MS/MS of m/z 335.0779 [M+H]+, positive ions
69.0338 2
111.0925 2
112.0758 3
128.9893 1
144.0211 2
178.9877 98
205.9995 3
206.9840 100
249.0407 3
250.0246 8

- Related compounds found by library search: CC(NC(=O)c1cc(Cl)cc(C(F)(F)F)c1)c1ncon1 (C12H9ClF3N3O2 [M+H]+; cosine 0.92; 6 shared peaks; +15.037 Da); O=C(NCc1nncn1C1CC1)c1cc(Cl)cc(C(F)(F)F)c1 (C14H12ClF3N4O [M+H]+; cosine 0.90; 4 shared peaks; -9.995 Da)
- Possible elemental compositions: C14H14ClF3N2O2 (+3.1 ppm), C9H15ClN8O2S (-6.3 ppm), C10H21ClFN2O3PS (+6.9 ppm), C9H12ClF5N6 (-7.8 ppm); 100 CHNOPSFCl formulas within 10 ppm
- Composition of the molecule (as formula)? C14H14ClF3N2O2
- Which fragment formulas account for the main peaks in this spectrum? 250.0246 C10H8ClF3NO+, 205.9995 C10H5ClNO2+, 178.9877 C7H3ClF3+
- Annotated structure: FC(F)(F)c1cc(Cl)cc(C(=O)NCCNC(=O)C2CC2)c1
- Which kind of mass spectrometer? Bruker timsTOF Pro 2
- Energy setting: 60 eV
- CCS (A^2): 179.2
